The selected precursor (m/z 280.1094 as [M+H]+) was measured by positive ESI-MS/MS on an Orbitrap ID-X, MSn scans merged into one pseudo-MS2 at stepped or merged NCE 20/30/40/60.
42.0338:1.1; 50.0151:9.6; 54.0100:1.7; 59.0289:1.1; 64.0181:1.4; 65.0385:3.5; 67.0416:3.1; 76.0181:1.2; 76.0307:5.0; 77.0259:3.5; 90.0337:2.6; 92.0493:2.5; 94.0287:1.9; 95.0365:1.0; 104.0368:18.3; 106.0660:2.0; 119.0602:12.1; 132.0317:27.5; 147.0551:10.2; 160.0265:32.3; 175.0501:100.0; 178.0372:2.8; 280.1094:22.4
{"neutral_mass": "279.1019", "candidate_formulas": "C13H14FN3O3 (+0.7 ppm), C8H17F4N3OS (-2.6 ppm), C10H15F2N3O4 (-3.4 ppm), C9H18F4NO2P (+3.6 ppm); 14 CHNOPSFCl formulas within 5 ppm", "formula": "C13H14FN3O3", "groups": "amide; alcohol; methoxy; pyridine; pyrazole", "name": "(3-fluoro-1-{7-methoxypyrazolo[1,5-a]pyridine-3-carbonyl}azetidin-3-yl)methanol", "smiles": "COc1cccc2c(C(=O)N3CC(F)(CO)C3)cnn12"}
